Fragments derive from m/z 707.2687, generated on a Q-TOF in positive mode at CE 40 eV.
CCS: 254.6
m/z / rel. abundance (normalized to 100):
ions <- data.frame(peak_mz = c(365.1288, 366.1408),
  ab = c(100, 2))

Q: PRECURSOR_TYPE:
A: [2M+Na]+
Q: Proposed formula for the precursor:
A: C32H40F4N4NaO8+
Q: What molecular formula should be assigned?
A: C16H20F2N2O4
Q: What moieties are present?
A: amide; lactam; alcohol; benzene ring; morpholine
Q: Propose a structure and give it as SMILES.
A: c1ccccc1C1C(C(=O)NCC(F)(F)CO)OCC(=O)N1CC
